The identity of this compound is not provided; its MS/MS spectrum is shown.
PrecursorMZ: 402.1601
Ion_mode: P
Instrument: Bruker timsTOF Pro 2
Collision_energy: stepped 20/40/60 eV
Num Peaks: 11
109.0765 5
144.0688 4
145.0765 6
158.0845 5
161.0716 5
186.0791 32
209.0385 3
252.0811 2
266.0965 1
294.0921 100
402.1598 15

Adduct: [M+H]+
Neutral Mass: 401.1522
Formula: C19H23N5O3S
Rdbe: 11
Groups: amide; sulfonamide; benzene ring; pyridine; imidazole
Smiles: Cc1ccnc(NC(=O)CCc2nc3cc(S(=O)(=O)N(C)C)ccc3n2C)c1
